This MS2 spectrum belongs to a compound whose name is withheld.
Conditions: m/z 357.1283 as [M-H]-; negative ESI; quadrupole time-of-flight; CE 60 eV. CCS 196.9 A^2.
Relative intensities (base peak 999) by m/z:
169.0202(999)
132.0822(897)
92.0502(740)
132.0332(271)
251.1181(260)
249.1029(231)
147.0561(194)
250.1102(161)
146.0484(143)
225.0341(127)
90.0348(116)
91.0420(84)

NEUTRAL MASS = 358.1351
PRECURSOR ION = C19H21N2O3S-
FRAGMENTS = 251.1181 C16H15N2O-; 169.0202 C7H7NO2S-; 132.0822 C9H10N-; 132.0332 C7H4N2O-; 92.0502 C6H6N-
FORMULA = C19H22N2O3S
RDBE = 10
GROUPS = amide; aniline nitrogen; sulfonamide; benzene ring
SMILES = CS(=O)(=O)Nc1ccc(C(=O)NCC2(c3ccccc3)CCC2)cc1
NAME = 4-methanesulfonamido-N-[(1-phenylcyclobutyl)methyl]benzamide
